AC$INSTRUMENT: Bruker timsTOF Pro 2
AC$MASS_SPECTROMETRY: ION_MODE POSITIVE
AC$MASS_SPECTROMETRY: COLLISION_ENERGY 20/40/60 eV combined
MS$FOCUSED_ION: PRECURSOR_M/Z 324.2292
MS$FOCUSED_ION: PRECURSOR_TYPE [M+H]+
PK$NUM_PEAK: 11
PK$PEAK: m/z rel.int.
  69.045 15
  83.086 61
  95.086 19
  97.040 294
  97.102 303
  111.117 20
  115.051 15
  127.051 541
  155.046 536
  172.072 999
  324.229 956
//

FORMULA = C17H29N3O3
FRAGMENTS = 172.072 C6H10N3O3+; 155.046 C6H7N2O3+; 127.051 C5H7N2O2+; 97.102 C7H13+; 97.040 C4H5N2O+; 83.086 C6H11+
SMILES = Cc1noc(COCC(=O)NC2CCCC(C(C)(C)C)CC2)n1
NAME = N-(4-tert-butylcycloheptyl)-2-[(3-methyl-1,2,4-oxadiazol-5-yl)methoxy]acetamide
